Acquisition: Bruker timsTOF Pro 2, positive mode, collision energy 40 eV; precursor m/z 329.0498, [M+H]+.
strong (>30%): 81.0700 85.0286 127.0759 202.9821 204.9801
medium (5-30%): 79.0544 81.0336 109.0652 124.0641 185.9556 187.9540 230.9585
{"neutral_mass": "328.0423", "formula": "C13H17BrN2O3", "precursor_ion": "C13H18BrN2O3+", "fragments": "202.9821 C6H8BrN2O+; 185.9556 C6H5BrNO+; 127.0759 C7H11O2+; 109.0652 C7H9O+; 85.0286 C4H5O2+; 81.0700 C6H9+; 81.0336 C5H5O+; 79.0544 C6H7+", "groups": "amide, methoxy, pyridine, aryl bromide", "smiles": "COc1cc(NC(=O)CCC2CCCO2)ncc1Br"}
